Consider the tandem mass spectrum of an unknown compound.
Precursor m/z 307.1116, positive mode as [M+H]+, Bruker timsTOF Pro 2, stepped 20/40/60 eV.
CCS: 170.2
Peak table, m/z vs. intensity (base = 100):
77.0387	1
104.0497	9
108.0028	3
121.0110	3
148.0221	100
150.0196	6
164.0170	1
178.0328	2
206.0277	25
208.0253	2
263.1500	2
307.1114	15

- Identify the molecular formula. C15H18N2O3S
- Identify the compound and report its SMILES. CC1COCCN1C(=O)COCc1nc2ccccc2s1
